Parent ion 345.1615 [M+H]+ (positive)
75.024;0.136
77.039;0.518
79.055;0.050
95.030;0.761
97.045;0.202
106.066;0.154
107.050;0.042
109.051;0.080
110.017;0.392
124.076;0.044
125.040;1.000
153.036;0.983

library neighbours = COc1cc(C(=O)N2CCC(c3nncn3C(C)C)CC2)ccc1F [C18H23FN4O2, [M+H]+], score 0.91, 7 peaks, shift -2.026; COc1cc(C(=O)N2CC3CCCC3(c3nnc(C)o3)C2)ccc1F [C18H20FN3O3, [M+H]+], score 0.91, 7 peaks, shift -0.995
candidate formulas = C19H21FN2O3 (+1.8 ppm), C18H26ClFO3 (-3.6 ppm), C14H30ClFN2S2 (+5.6 ppm); 62 CHNOPSFCl formulas within 10 ppm
formula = C19H21FN2O3
precursor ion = C19H22FN2O3+
fragments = 153.036 C8H6FO2+; 125.040 C7H6FO+; 110.017 C6H3FO+; 97.045 C6H6F+; 95.030 C6H4F+
smiles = O=C(Nc1ccc(C)c(NC(=O)c2ccc(F)c(OC)c2)c1)C(C)C
name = 4-fluoro-3-methoxy-N-[2-methyl-5-(2-methylpropanamido)phenyl]benzamide
instrument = Bruker timsTOF Pro 2
collision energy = 60 eV
ccs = 187.0
